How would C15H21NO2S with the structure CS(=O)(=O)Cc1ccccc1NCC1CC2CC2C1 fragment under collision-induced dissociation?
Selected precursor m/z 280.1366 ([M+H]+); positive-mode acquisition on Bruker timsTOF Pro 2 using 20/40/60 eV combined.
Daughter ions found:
high:
200.1438 120.0810
mid:
118.0653 144.0811 91.0542 159.1042 146.0968 158.0968 130.0663 131.0726 280.1371 117.0600 116.0621 143.0750 142.0774 93.0698
low:
106.0653 77.0383 141.0700 172.1124
CCS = 165.5
